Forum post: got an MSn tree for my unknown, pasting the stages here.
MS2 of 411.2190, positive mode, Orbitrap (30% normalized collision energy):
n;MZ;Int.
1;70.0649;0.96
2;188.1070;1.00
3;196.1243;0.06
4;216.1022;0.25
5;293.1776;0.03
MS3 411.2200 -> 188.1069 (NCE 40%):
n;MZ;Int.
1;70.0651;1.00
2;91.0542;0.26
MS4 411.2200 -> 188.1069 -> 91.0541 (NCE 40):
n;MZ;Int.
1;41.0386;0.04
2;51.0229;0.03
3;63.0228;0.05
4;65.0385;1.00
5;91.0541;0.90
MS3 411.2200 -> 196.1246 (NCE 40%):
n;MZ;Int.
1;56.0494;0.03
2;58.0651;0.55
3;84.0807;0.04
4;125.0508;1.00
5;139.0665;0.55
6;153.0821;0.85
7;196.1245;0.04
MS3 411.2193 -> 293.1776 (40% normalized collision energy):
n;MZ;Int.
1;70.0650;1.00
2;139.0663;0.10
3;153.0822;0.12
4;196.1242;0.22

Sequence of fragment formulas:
C23H28FN4O2+ -(C11H14FN3O)-> C12H14NO+ -(C5H7NO)-> C7H7+
C23H28FN4O2+ -(C13H13NO2)-> C10H15FN3+
C23H28FN4O2+ -(C8H6O)-> C15H22FN4O+
- Identify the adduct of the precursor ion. [M+H]+
- What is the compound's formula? C23H27FN4O2
- Write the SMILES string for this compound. O=C(C1CCCN1C(=O)Cc1ccccc1)N1CCCN(c2ncccc2F)CC1
